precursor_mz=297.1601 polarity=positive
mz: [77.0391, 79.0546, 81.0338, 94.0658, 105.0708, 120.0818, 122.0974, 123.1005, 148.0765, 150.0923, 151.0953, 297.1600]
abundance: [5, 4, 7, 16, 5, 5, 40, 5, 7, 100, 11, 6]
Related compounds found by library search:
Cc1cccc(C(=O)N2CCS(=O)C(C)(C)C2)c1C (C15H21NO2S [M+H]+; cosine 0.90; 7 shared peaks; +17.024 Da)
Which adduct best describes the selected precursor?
[M+H-CH3OH]+
Monoisotopic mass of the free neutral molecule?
328.1787
Molecular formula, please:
C19H24N2O3
Q: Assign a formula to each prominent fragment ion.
150.0923 C9H12NO+, 122.0974 C8H12N+, 94.0658 C6H8N+
Anyone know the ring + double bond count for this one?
9
Which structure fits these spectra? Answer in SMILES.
COCc1ccc(C2CCCN2C(=O)NCCc2ccccc2)o1
Instrument:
Bruker timsTOF Pro 2
CE:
stepped 20/40/60 eV
Collision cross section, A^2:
167.4
